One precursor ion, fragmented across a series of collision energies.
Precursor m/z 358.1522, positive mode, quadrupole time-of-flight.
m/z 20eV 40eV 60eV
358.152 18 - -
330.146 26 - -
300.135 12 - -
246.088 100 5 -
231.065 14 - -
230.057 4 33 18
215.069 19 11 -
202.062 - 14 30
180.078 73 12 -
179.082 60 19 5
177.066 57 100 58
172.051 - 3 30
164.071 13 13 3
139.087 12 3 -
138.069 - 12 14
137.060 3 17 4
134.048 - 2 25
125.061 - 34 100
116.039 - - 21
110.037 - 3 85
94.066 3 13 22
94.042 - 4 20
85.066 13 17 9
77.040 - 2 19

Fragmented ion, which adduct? [M+H]+
Which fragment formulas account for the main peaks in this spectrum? 179.082 C9H11N2O2+; 177.066 C9H9N2O2+; 138.069 C8H10O2+; 137.060 C8H9O2+; 134.048 C5H4N5+; 125.061 C7H9O2+; 116.039 C7H4N2+; 85.066 C5H9O+
Which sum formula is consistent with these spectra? C17H19N5O4
Elucidated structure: COc1ccc(-c2noc(-c3cn(CC4(C)COC4)nn3)n2)cc1OC
